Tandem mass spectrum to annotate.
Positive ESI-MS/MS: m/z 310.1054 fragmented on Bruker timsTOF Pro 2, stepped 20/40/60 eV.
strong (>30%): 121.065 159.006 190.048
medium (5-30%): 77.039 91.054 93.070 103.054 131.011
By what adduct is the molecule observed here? [M+H]+. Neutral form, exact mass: 309.0977. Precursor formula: C16H15F3NO2+. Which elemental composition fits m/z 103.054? C8H7+. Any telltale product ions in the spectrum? 91.054 = benzyl/tropylium; 77.039 = phenyl. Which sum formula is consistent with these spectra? C16H14F3NO2. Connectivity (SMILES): Fc1c(F)ccc(C(=O)N(C)C(C)c2cccc(O)c2)c1F. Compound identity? 2,3,4-trifluoro-N-[1-(3-hydroxyphenyl)ethyl]-N-methylbenzamide.
